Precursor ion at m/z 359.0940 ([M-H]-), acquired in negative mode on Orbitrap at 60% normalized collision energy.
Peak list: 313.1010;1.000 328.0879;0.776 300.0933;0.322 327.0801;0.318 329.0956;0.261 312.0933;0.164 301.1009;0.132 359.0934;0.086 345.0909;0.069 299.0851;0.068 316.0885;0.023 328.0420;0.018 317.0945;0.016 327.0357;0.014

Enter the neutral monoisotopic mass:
360.1023
Any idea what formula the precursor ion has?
C20H12FN4O2-
Dominant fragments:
329.0956 C20H12FN3O-; 328.0879 C20H11FN3O-; 327.0801 C20H10FN3O-; 313.1010 C20H12FN3-; 312.0933 C20H11FN3-
Interpret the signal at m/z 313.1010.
C20H12FN3-
What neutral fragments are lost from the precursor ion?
NO (nitric oxide) to 329.0956, NO2 (a nitro radical) to 313.1010
Which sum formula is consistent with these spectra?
C20H13FN4O2
From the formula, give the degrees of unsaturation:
16
Chemical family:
Organoheterocyclic compounds > Azoles > Imidazoles
Structural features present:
nitro; benzene ring; pyridine; imidazole; aryl fluoride
Top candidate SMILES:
O=[N+]([O-])c1ccc(-c2nc(-c3ccc(F)cc3)c(-c3ccncc3)[nH]2)cc1
